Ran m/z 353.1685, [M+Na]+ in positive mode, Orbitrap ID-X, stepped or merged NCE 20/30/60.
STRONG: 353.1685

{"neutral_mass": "330.1804", "formula": "C16H22N6O2"}
